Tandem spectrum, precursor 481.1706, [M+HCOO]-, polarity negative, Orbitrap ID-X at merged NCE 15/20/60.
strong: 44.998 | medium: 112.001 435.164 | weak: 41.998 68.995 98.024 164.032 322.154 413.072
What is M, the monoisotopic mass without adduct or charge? 436.1722
Candidate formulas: C21H23F3N4O3 (+0.4 ppm), C18H28Cl2F2N6 (+0.8 ppm), C18H30ClF5N2S (-3.3 ppm); 101 CHNOPSFCl formulas within 5 ppm
Anyone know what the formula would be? C21H23F3N4O3
Major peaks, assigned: 435.164 C21H22F3N4O3-, 68.995 CF3-
Give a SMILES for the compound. Cc1ccc(N2CC(C(=O)N3CCC(c4nnc(C(F)(F)F)o4)CC3)CC2=O)cc1C
